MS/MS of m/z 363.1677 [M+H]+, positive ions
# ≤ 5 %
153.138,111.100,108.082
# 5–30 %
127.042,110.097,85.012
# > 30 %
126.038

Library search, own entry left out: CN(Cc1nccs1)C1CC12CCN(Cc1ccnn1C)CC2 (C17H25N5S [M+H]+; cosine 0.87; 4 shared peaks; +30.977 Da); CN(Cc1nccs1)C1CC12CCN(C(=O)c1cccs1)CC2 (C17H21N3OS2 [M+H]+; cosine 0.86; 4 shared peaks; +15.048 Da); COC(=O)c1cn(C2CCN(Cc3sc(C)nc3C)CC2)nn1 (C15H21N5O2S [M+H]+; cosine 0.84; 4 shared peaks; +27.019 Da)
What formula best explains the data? C18H26N4S2
Structure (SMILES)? Cc1nc(C)c(CN2CCC3(CC2)CC3N(C)Cc2nccs2)s1
Which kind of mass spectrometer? Bruker timsTOF Pro 2
CE: 40 eV
CCS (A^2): 186.4
